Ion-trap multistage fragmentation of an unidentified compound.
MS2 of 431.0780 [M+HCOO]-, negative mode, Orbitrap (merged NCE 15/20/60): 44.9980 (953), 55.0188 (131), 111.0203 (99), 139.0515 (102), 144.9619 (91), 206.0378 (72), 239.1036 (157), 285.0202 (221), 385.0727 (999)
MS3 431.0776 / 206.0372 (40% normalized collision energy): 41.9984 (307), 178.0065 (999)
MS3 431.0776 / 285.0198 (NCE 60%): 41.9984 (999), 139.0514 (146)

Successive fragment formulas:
C18H21Cl2N2O6-, minus C7H12ClNO5 gives C11H9ClNO-
formula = C17H20Cl2N2O4
smiles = COC(=O)C(C)CNC(=O)C1CCCN1C(=O)c1cc(Cl)cc(Cl)c1
name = methyl 3-{[1-(3,5-dichlorobenzoyl)pyrrolidin-2-yl]formamido}-2-methylpropanoate
